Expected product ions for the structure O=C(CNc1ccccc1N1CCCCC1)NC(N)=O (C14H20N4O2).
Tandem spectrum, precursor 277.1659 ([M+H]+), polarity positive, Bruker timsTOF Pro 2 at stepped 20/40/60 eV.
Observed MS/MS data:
**tall [over 30%]** 189.1392 260.1397
**medium [5 to 30%]** 118.0532 119.0611 130.0660 131.0624 132.0688 133.0767 145.0768 146.0846 147.0915 173.1081 175.1229 176.1309 234.1605
**short [up to 5%]** 92.0503 106.0659 108.0687 121.0763 161.1127
CCS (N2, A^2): 162.9
